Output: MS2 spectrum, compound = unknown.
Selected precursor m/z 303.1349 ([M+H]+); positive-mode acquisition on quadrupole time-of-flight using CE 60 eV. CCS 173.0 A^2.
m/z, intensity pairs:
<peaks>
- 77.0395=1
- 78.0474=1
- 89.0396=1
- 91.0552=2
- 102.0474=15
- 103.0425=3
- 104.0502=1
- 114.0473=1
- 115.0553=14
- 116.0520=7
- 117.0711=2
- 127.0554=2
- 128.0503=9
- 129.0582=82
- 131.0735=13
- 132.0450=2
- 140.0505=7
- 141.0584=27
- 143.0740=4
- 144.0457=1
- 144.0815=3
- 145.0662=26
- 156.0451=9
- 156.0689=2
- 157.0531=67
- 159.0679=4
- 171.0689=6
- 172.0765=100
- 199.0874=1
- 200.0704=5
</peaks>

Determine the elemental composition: C16H18N2O4
Enter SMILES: c1cc(OC)cc2nc(C)c(C(=O)NC(C)CC(=O)O)cc12
Exam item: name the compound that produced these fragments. 3-[(7-methoxy-2-methylquinolin-3-yl)formamido]butanoic acid
